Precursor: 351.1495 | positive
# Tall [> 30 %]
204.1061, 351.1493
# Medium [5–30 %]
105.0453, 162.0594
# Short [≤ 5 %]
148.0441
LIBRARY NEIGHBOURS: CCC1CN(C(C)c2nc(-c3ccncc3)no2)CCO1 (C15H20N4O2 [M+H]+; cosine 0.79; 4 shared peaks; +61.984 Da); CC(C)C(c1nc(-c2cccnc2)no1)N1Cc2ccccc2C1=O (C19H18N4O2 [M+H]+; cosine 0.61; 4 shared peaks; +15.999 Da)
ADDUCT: [M+H]+
NEUTRAL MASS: 350.1413
FORMULA: C16H22N4O3S
FRAGMENTS: 204.1061 C9H18NO2S+; 162.0594 C6H12NO2S+
NAME: 3-[butyl({[3-(pyridin-3-yl)-1,2,4-oxadiazol-5-yl]methyl})amino]-1lambda6-thiolane-1,1-dione
SMILES: c1cncc(-c2noc(CN(CCCC)C3CCS(=O)(=O)C3)n2)c1
INSTRUMENT: Bruker timsTOF Pro 2
COLLISION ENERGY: 20 eV
CCS: 185.7
